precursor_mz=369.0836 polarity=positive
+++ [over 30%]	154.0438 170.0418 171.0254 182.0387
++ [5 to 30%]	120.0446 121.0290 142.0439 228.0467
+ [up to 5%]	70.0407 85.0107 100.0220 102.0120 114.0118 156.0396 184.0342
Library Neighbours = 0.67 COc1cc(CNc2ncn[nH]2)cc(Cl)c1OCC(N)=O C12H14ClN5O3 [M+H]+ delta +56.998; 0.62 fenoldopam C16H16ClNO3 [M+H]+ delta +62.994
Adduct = [M+H]+
Formula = C15H14F2N4O3S
Precursor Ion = C15H15F2N4O3S+
Smiles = C(=O)(CSc1nncn1C1CC1)NC(=O)c1ccc(OC(F)F)cc1
Instrument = Bruker timsTOF Pro 2
Collision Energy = 40 eV
Ccs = 186.0
